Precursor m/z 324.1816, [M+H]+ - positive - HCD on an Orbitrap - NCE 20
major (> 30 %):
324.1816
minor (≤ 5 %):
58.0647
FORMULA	C18H21N5O
GROUPS	amide; tertiary amine; benzene ring; pyrrolidine
SMILES	NC(=O)CN1CC2CN(c3ccc(-c4ccccc4)nn3)CC2C1
